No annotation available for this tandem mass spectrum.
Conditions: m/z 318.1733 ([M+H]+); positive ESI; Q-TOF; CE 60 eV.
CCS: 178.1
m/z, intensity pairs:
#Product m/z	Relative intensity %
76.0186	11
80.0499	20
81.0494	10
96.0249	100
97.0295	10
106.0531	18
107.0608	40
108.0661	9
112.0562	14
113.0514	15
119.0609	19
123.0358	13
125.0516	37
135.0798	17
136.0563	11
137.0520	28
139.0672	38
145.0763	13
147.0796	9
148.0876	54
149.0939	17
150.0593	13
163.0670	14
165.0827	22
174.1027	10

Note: [M+H]+ assumed; M = 318.1733 - 1.0073 = 317.1660 Da.
Neutral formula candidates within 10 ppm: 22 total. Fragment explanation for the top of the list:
C13H21F2N5O2 -1.0 ppm, 85%
C14H25FN3O2P -2.6 ppm, 87%
C16H20FN5O +2.6 ppm, 92%
C13H24FN5OS -8.0 ppm, 85%
C11H23N7O2S +8.3 ppm, 71%
Top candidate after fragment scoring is C16H20FN5O at +2.6 ppm with RDBE 9.
Identify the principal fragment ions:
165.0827 C9H10FN2+, loss of C7H11N3O
139.0672 C7H8FN2+, loss of C9H13N3O
137.0520 C7H6FN2+, loss of C9H15N3O
125.0516 C6H6FN2+, loss of C10H15N3O
119.0609 C7H7N2+, loss of C9H14FN3O
113.0514 C5H6FN2+, loss of C11H15N3O
107.0608 C6H7N2+, loss of C10H14FN3O
96.0249 C5H3FN+, loss of C11H18N4O
80.0499 C5H6N+, loss of C11H15FN4O
The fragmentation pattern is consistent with COCc1nc(C)cc(N2CCN(c3ncccc3F)CC2)n1, formula C16H20FN5O.
Some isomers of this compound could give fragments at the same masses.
